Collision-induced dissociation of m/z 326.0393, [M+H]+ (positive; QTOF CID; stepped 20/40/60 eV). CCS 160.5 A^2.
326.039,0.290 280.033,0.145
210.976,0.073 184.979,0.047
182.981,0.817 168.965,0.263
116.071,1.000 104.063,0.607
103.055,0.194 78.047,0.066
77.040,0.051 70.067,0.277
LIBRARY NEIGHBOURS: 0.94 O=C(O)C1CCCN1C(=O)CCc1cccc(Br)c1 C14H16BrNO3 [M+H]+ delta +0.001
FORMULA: C14H16BrNO3
DIAGNOSTIC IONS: 77.040 = phenyl, 70.067 = pyrrolinium (proline/pyrrolidine immonium)
SMILES: c1(Br)ccccc1CCC(=O)N1CCCC1C(=O)O
